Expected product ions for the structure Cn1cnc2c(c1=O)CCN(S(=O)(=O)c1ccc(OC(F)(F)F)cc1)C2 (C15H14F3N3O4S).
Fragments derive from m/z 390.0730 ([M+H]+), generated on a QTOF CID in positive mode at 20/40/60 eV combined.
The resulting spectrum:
S [over 30%]: 164.0824, 390.0740 [C15H15F3N3O4S+]. M [5 to 30%]: 136.0682, 137.0727, 150.0669. W [up to 5%]: 95.0301, 95.0610, 107.0608 [C6H7N2+], 109.0726, 123.0559, 161.0219 [C7H4F3O+], 189.0277, 224.9837 [C7H4F3O3S+].
CCS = 188.6
